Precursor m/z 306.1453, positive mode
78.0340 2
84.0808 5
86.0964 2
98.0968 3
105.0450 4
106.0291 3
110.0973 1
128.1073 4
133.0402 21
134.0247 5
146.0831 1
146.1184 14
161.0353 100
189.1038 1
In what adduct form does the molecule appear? [M+H]+
Top-ranked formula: C15H19N3O4
Elemental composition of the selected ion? C15H20N3O4+
Note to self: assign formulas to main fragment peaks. 161.0353 C8H5N2O2+; 146.1184 C7H16NO2+; 133.0402 C7H5N2O+; 105.0450 C6H5N2+; 84.0808 C5H10N+
Give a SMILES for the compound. CC1(C)CN(C(=O)c2cc(-c3ccoc3)n[nH]2)CC(CO)O1
Instrument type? Bruker timsTOF Pro 2
Energy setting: 40 eV
CCS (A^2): 169.6
